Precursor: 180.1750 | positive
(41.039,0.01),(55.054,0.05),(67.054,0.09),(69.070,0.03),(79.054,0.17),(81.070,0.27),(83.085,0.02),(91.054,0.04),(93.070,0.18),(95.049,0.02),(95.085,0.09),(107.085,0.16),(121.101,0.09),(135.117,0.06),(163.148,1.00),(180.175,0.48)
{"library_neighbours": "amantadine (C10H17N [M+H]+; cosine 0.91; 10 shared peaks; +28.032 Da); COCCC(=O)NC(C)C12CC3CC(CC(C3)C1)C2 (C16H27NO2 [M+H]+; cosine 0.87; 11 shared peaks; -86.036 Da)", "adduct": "[M+H]+", "candidate_formulas": "C12H21N (+1.8 ppm)", "formula": "C12H21N", "fragments": "163.148 C12H19+; 107.085 C8H11+; 93.070 C7H9+; 81.070 C6H9+; 79.054 C6H7+", "name": "rimantadine", "smiles": "CC(N)C12CC3CC(CC(C3)C1)C2", "instrument": "Orbitrap ID-X", "collision_energy": "NCE 20/30/60 merged"}
